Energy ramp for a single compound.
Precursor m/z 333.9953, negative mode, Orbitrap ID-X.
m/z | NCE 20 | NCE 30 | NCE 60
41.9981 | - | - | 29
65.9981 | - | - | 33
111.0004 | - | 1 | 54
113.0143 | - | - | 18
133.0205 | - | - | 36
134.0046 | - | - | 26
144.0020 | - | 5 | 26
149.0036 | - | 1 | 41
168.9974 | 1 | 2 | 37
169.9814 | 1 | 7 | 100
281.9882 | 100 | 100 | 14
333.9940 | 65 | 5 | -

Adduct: [M-H]-
Formula: C15H8Cl2FN3O
Class: Benzenoids > Benzene and substituted derivatives > Phenylhydrazines
Smiles: N#CC(=NNc1ccc(F)c(Cl)c1)C(=O)c1ccc(Cl)cc1
Name: SC99
